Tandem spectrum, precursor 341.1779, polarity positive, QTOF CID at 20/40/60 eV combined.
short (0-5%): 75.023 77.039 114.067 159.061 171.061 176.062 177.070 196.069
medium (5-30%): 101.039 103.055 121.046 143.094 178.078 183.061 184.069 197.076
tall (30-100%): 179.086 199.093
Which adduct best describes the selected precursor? [M+H]+. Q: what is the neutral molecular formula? C19H21FN4O. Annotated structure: C(c1ccccc1)C(NCc1nc(N(C)C)no1)c1ccccc1F.
